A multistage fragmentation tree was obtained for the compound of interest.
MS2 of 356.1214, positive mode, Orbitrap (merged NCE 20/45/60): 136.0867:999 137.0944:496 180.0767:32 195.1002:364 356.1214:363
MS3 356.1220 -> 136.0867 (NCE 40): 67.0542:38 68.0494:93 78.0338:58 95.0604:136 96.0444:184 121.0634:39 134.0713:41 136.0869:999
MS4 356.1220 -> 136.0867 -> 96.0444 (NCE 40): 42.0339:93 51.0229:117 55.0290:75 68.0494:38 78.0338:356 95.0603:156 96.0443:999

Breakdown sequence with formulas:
C16H17F3N3O3+ -(C9H7F3O3)-> C7H10N3+
How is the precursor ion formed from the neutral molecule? [M+H]+. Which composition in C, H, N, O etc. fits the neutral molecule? C16H16F3N3O3. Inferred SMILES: O(C)C(=O)C1CCc2nnc(COc3cccc(C(F)(F)F)c3)n2C1.
